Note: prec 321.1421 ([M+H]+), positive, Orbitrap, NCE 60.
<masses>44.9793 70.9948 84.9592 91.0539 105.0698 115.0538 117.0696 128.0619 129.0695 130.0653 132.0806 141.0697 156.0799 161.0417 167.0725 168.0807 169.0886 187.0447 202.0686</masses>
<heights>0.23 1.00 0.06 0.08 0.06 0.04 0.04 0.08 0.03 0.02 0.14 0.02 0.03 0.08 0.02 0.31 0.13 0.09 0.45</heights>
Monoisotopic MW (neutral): 320.1359. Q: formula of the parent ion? C17H22FN2OS+. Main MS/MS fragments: 202.0686 C12H12NS+; 187.0447 C11H9NS+; 91.0539 C7H7+. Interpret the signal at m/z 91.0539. C7H7+. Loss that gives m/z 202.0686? C5H10FNO. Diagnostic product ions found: 91.0539 = benzyl/tropylium. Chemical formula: C17H21FN2OS. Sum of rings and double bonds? 8. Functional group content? alcohol, tertiary amine, benzene ring, pyrrolidine, thiazole. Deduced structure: OCC1CC(F)CN1Cc1csc(CCc2ccccc2)n1.
